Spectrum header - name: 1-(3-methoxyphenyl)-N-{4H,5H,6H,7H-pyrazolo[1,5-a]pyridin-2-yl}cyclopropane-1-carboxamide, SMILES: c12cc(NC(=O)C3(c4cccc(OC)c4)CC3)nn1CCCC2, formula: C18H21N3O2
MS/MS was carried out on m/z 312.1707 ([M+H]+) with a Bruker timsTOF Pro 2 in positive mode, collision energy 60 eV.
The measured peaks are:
77.038/11, 91.054/100, 103.054/9, 104.062/16, 107.049/21, 115.055/54, 117.070/18, 131.050/26, 132.057/24, 147.081/9
CCS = 180.5
